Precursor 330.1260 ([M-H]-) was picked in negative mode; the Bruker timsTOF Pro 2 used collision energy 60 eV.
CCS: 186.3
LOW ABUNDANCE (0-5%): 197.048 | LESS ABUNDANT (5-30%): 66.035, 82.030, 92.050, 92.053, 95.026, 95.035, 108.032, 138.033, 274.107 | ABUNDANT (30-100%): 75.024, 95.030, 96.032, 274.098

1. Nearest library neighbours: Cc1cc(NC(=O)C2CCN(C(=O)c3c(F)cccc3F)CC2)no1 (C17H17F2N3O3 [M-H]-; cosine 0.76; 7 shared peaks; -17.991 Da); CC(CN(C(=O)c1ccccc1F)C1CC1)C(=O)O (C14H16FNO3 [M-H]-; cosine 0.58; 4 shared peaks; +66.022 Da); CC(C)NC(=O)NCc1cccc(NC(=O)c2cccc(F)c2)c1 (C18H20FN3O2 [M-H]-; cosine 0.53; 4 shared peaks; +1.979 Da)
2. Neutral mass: 331.1332
3. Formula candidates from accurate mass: C17H18FN3O3 (+0.2 ppm), C18H22NO3P (-1.4 ppm), C25H17N (-8.5 ppm); 55 CHNOPSFCl formulas within 10 ppm
4. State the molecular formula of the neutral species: C17H18FN3O3
5. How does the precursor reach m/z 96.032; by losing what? C13H13FNO2
6. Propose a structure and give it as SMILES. Cc1cc(NC(=O)C2CCN(C(=O)c3ccccc3F)CC2)no1
7. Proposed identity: 1-(2-fluorobenzoyl)-N-(5-methyl-1,2-oxazol-3-yl)piperidine-4-carboxamide
